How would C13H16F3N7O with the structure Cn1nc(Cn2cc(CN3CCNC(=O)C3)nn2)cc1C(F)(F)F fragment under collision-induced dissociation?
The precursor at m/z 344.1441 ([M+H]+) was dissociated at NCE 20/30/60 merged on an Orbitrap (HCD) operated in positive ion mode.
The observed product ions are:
+++, > 30 %: [163.0479 [C6H6F3N2+] 181.0585 216.0747 316.1496 [C12H17F3N7+]]
++, 5–30 %: [72.0444 [C3H6NO+] 85.0760 [C4H9N2+] 101.0709 [C4H9N2O+] 110.0213 137.0710 189.0636 344.1443 [C13H17F3N7O+]]
+, ≤ 5 %: [176.0561]
